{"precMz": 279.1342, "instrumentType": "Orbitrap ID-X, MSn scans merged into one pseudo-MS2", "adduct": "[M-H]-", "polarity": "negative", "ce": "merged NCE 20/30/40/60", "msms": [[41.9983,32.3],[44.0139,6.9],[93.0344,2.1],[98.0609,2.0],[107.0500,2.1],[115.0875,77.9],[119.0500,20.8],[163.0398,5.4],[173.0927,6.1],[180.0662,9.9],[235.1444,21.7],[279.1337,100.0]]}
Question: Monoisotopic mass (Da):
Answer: 280.1423
Question: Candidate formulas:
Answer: C15H21FN2S (+1.9 ppm), C12H22F2N2OS (-2.2 ppm), C14H20N2O4 (-3.0 ppm), C14H23ClF2O (+3.3 ppm), C14H26ClFS (-4.6 ppm); 8 CHNOPSFCl formulas within 5 ppm
Question: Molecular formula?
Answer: C14H20N2O4
Question: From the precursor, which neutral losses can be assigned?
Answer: CO2 (carbon dioxide) to 235.1444
Question: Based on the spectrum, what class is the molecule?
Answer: Amino acids, peptides, and analogues
Question: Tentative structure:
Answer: OC(=O)C(Cc1ccc(O)cc1)NC(=O)C(N)C(C)C
Question: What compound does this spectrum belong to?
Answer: Val-Tyr
